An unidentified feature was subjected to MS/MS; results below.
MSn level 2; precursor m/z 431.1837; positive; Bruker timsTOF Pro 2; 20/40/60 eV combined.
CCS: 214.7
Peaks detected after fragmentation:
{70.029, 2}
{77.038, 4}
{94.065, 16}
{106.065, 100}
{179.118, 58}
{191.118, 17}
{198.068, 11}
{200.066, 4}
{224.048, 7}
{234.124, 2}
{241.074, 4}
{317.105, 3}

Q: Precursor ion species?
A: [M+H]+
Q: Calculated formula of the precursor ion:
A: C22H28ClN4O3+
Q: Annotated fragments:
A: 241.074 C11H14ClN2O2+, 224.048 C11H11ClNO2+, 198.068 C10H13ClNO+, 191.118 C11H15N2O+, 179.118 C10H15N2O+, 106.065 C7H8N+, 94.065 C6H8N+, 77.038 C6H5+
Q: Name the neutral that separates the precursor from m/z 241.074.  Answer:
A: C11H14N2O
Q: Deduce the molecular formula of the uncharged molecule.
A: C22H27ClN4O3
Q: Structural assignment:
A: CC(C)NC(=O)Nc1ccc(CNC(=O)N2CCOC(c3ccccc3Cl)C2)cc1
Q: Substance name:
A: 2-(2-chlorophenyl)-N-[(4-{[(propan-2-yl)carbamoyl]amino}phenyl)methyl]morpholine-4-carboxamide
